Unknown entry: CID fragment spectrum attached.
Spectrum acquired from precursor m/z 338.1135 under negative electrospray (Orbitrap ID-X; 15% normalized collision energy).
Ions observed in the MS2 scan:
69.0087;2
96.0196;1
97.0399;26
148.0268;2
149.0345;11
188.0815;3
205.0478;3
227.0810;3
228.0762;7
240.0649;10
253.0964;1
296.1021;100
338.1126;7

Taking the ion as [M-H]-, the neutral mass is 338.1135 + 1.0073 = 339.1208 Da.
We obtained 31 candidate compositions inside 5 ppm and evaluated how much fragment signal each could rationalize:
C12H18N7O3P -0.3 ppm, 100%
C11H14FN9O3 +1.2 ppm, 100%
C18H17N3O4 -3.3 ppm, 100%
C9H19FN7O4P -3.7 ppm, 100%
Parsimony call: C18H17N3O4 (-3.3 ppm, RDBE 12) beats C12H18N7O3P, which covers the fragments equally but needs more heteroatom kinds.
Working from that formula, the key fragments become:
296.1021 C16H14N3O3-, loss of C2H2O
240.0649 C14H10NO3-, loss of C4H6N2O
228.0762 C12H10N3O2-, loss of C6H6O2
149.0345 C7H5N2O2-, loss of C11H11NO2
97.0399 C4H5N2O-, loss of C14H11NO3
We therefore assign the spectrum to Cc1cc(NC(=O)C(Cc2ccccc2)NC(=O)c2ccco2)no1, a compound of formula C18H17N3O4.
